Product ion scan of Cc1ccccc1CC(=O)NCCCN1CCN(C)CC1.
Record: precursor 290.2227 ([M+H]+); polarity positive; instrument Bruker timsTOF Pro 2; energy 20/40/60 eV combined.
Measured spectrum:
{"mz": [77.0389, 79.0547, 103.0549, 105.0705, 113.1082, 134.0971, 190.1233, 290.2232], "relInt": [5, 6, 4, 98, 2, 4, 74, 100], "annotation": ["C6H5+", "C6H7+", "C8H7+", "C8H9+", "C6H13N2+", "C9H12N+", "C12H16NO+", "C17H28N3O+"]}
Collision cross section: 169.9
